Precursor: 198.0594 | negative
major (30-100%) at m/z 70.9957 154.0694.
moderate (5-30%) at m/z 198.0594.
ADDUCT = [M-H]-
NEUTRAL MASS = 199.0667
FORMULA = C9H13NO2S
FRAGMENTS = 154.0694 C8H12NS-
GROUPS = carboxylic acid; thiazole
SMILES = Cc1nc(CC(C)C)sc1C(=O)O
INSTRUMENT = Orbitrap ID-X
COLLISION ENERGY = stepped or merged NCE 15/20/60
